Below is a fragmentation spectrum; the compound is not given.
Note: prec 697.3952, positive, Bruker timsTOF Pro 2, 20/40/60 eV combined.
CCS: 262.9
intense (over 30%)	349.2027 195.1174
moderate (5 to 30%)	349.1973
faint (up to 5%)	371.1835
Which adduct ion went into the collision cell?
[2M+H]+
What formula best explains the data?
C21H24N4O
Resolved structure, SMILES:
Cc1ccc(C(NC(=O)CCCn2cncn2)c2ccccc2)cc1C
What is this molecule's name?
N-[(3,4-dimethylphenyl)(phenyl)methyl]-4-(1H-1,2,4-triazol-1-yl)butanamide
